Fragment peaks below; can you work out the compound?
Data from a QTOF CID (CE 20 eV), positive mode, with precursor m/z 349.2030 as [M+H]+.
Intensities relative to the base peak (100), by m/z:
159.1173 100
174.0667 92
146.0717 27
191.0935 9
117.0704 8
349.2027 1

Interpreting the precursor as [M+H]+ gives M = 349.2030 - 1.0073, i.e. 348.1957 Da.
Mass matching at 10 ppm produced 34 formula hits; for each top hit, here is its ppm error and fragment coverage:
C18H25FN4O2 -1.2 ppm, 100%
C21H24N4O +2.0 ppm, 100%
C14H21FN10 +6.5 ppm, 57%
C18H28N4OS -7.6 ppm, 100%
Candidate C21H24N4O preferred (+2.0 ppm, RDBE 12); candidates such as C18H25FN4O2 achieve the same coverage only with more heteroatom kinds.
Product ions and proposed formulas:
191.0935 C9H11N4O+, loss of C12H14
174.0667 C9H8N3O+, loss of C12H17N
159.1173 C12H15+, loss of C9H10N4O
146.0717 C8H8N3+, loss of C13H17NO
117.0704 C9H9+, loss of C12H16N4O
Parts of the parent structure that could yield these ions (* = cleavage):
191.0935 *NC(=O)CN(C)c1ccc(C#N)cn1
174.0667 *C(=O)CN(C)c1ccc(C#N)cn1
159.1173 *C1CCC(C)(C)c2ccccc21
146.0717 *CN(C)c1ccc(C#N)cn1
Formula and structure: C21H24N4O; c1(C#N)ccc(N(C)CC(=O)NC2CCC(C)(C)c3ccccc32)nc1
Note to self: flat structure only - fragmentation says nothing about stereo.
